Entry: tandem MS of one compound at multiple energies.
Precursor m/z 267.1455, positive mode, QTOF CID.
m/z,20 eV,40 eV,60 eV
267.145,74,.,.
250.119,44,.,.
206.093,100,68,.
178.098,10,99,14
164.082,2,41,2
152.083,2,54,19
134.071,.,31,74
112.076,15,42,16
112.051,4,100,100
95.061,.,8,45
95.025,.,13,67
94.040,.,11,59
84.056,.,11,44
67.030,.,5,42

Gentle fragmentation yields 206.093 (C10H12N3O2+) as the main ion, while stronger fragmentation makes 112.051 (C4H6N3O+) the main ion.
Question: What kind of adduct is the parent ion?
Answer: [M+H]+
Question: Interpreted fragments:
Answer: 250.119 C12H16N3O3+; 206.093 C10H12N3O2+; 178.098 C9H12N3O+; 164.082 C8H10N3O+; 152.083 C7H10N3O+; 134.071 C7H8N3+; 112.076 C6H10NO+; 112.051 C4H6N3O+
Question: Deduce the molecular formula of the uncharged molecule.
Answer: C12H18N4O3
Question: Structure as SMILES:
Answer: CC1NC(=O)CCC1Nc1cncc(OCCO)n1
